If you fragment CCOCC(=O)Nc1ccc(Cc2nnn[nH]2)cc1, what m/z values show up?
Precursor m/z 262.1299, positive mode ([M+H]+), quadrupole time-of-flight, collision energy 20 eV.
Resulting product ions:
(106.066, 9)
(118.065, 49)
(146.074, 2)
(164.108, 15)
(188.094, 14)
(192.102, 100)
(204.126, 4)
(262.133, 3)
CCS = 166.8
